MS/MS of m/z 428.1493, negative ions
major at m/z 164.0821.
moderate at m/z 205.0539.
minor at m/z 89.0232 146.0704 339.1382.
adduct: [M+HCOO]-
formula: C20H22ClN5O
groups: amide; benzene ring; pyridine; pyrrolidine; pyrazole; aryl chloride
smiles: Cc1cc(N2CC(C(N)=O)C(c3cnn(C)c3)C2)c2cc(Cl)cc(C)c2n1
name: (3R,4S)-1-(6-chloro-2,8-dimethylquinolin-4-yl)-4-(1-methyl-1H-pyrazol-4-yl)pyrrolidine-3-carboxamide
instrument: Bruker timsTOF Pro 2
collision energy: 40 eV
ccs: 220.2
